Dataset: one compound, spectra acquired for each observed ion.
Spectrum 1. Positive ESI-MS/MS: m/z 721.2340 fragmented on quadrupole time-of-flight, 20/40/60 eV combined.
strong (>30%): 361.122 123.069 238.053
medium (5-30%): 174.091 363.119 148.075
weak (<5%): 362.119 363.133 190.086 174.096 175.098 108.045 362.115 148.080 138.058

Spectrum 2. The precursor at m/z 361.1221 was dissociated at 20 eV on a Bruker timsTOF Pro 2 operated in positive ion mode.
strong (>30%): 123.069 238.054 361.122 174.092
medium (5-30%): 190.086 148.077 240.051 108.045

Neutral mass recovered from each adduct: 360.1134 from 721.2340 as [2M+H]+, 360.1148 from 361.1221 as [M+H]+.
Question: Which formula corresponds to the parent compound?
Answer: C18H20N2O4S
Question: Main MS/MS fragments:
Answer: from the [M+H]+ precursor, 238.054 C11H12NO3S+, 174.092 C11H12NO+, 148.077 C9H10NO+, 123.069 C7H9NO+, 108.045 C6H6NO+
Question: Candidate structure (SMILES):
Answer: COc1ccccc1NS(=O)(=O)c1ccc2c(c1)CCCN2C(C)=O
